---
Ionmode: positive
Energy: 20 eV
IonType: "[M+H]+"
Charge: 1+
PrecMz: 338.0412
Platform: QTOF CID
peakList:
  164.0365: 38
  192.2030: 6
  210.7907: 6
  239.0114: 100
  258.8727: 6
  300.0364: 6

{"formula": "C11H10F3N3O4S", "rdbe": "7", "smiles": "N(CC(F)(F)F)S(=O)(=O)c1ncn2cc(C(=O)OC)ccc12", "name": "methyl 1-[(2,2,2-trifluoroethyl)sulfamoyl]imidazo[1,5-a]pyridine-6-carboxylate"}
